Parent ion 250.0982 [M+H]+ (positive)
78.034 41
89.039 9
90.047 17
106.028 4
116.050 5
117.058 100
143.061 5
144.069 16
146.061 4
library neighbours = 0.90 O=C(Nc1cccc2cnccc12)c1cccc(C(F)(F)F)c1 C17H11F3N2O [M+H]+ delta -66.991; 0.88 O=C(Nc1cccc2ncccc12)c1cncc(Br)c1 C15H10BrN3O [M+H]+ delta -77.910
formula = C15H11N3O
precursor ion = C15H12N3O+
smiles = O=C(Nc1cccc2ncccc12)c1cccnc1
instrument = Bruker timsTOF Pro 2
collision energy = 60 eV
ccs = 159.8
